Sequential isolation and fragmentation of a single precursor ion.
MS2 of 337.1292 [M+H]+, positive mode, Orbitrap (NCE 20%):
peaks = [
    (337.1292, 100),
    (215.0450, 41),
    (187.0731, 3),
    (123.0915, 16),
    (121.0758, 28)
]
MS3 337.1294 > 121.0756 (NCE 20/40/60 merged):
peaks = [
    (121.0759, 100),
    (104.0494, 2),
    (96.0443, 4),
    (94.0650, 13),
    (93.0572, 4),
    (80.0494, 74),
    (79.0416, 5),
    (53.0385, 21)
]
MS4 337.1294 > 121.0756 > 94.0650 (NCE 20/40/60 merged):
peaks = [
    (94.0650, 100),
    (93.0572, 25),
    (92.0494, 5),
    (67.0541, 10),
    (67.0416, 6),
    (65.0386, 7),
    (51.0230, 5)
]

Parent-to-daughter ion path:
C18H17N4O3+ -(C11H8N2O3)-> C7H9N2+ -(CHN)-> C6H8N+
Question: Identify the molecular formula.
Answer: C18H16N4O3
Question: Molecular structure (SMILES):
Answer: CN(Cc1ccncc1)C(=O)c1cn[nH]c1-c1ccc2c(c1)OCO2
Question: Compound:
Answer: 5-(1,3-dioxaindan-5-yl)-N-methyl-N-[(pyridin-4-yl)methyl]-1H-pyrazole-4-carboxamide
